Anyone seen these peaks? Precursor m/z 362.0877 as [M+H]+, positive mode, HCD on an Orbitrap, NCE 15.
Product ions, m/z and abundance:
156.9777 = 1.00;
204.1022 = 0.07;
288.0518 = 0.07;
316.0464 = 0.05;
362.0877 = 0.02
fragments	316.0464 C16H14NO2S2+, 288.0518 C15H14NOS2+, 204.1022 C12H14NO2+, 156.9777 C6H5OS2+
neutral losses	C2H6O (ethanol) to 316.0464; C3H6O2 (C3H6O2 (methyl acetate or propionic acid)) to 288.0518
formula	C18H19NO3S2
rdbe	10
class	Organic acids and derivatives > Carboxylic acids and derivatives > Amino acids, peptides, and analogues
smiles	O=C(c1ccc(SC)s1)N1Cc2ccccc2CC1C(=O)OCC
